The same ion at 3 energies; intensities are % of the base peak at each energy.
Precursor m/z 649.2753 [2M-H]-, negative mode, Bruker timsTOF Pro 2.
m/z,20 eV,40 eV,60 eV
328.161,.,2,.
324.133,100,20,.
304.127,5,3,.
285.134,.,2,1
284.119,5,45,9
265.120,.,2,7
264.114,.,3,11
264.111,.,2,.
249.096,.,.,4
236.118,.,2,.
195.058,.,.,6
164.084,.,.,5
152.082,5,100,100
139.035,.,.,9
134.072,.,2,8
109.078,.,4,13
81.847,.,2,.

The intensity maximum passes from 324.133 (C16H17F3N3O-) at low energy to 152.082 (C7H10N3O-) at high energy.
- Empirical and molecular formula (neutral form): C16H18F3N3O
- Proposed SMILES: CCCc1cc(C(=O)NCC(c2ccccc2)C(F)(F)F)[nH]n1
- Putative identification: 3-propyl-N-(3,3,3-trifluoro-2-phenylpropyl)-1H-pyrazole-5-carboxamide
